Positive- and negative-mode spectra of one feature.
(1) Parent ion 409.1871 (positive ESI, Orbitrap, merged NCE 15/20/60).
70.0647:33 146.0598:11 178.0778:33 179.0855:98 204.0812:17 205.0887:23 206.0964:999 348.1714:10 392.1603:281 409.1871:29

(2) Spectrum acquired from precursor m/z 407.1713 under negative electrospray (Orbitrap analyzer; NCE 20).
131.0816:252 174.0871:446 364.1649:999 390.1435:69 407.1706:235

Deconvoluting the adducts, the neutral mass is 408.1798 from 409.1871 as [M+H]+, 408.1786 from 407.1713 as [M-H]-.
Provide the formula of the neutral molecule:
C22H24N4O4
Fragment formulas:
from the [M+H]+ precursor, 392.1603 C22H22N3O4+, 206.0964 C15H12N+, 70.0647 C4H8N+
Give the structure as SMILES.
NC(=O)NCCCC(NC(=O)Cn1c(-c2ccccc2)cc2ccccc21)C(=O)O
Q: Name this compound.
EiM08-07336
